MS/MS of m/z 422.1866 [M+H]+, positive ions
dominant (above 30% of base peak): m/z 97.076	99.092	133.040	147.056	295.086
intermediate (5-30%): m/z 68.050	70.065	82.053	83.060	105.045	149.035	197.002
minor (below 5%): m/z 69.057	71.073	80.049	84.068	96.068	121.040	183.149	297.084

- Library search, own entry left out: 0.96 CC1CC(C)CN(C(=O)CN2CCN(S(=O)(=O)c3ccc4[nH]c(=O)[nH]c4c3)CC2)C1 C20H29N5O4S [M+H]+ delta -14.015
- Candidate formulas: C14H22F3N9O3 (-1.1 ppm), C19H24F5N3O2 (+1.1 ppm), C19H27N5O4S (+2.3 ppm), C14H33FN3O6PS (-4.4 ppm), C16H35Cl2FN3O2P (-8.2 ppm); 133 CHNOPSFCl formulas within 10 ppm
- Determine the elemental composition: C19H27N5O4S
- Key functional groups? amide, tertiary amine, sulfonamide, benzene ring, piperazine, imidazole
- Which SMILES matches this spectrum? O=C(CN1CCN(S(=O)(=O)c2ccc3[nH]c(=O)[nH]c3c2)CC1)N1CCCCCC1
- Instrument: Bruker timsTOF Pro 2
- Energy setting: 60 eV
- Collision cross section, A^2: 211.4
